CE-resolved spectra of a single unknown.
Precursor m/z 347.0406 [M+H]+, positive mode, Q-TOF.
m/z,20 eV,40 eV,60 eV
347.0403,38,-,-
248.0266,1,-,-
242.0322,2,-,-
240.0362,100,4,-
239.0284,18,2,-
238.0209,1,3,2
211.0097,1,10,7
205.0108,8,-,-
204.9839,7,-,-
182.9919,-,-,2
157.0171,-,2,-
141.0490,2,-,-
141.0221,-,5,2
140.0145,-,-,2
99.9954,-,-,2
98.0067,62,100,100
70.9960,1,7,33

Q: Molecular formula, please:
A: C12H15ClN4O2S2
Q: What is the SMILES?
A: Clc1cc(S(=O)(=O)N(C)Cc2cscn2)cnc1NCC
Q: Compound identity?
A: 5-chloro-6-(ethylamino)-N-methyl-N-[(1,3-thiazol-4-yl)methyl]pyridine-3-sulfonamide
